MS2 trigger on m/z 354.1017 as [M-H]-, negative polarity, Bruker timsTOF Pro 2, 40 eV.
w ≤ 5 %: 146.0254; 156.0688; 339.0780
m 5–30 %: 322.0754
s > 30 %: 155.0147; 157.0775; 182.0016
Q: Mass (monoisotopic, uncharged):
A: 355.1088
Q: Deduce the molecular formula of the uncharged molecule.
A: C19H18ClN3O2
Q: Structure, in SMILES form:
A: COc1cc(Cl)c(C)cc1NC(=O)c1nc(-c2ccccc2)[nH]c1C
